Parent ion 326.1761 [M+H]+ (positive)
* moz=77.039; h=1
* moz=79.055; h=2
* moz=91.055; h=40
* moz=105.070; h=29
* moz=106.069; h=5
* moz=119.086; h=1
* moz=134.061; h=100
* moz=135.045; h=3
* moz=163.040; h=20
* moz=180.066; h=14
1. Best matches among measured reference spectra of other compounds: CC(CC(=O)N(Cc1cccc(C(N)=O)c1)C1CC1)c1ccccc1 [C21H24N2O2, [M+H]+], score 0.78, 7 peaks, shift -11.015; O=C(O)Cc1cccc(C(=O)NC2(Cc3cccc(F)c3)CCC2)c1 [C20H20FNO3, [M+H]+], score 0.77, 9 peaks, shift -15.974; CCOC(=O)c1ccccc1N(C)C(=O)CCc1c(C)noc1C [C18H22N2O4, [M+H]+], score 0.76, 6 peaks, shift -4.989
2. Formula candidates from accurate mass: C20H23NO3 (+3.2 ppm), C14H24N5O2P (+6.3 ppm), C15H21F2N5O (-8.0 ppm), C14H28ClNO5 (+9.9 ppm); 28 CHNOPSFCl formulas within 10 ppm
3. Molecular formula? C20H23NO3
4. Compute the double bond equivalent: 10
5. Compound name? 2-(3-{[2-methyl-1-(2-methylphenyl)propan-2-yl]carbamoyl}phenyl)acetic acid
6. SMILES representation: Cc1ccccc1CC(C)(C)NC(=O)c1cccc(CC(=O)O)c1
7. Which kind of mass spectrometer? Bruker timsTOF Pro 2
8. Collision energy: 40 eV
9. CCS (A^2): 178.4
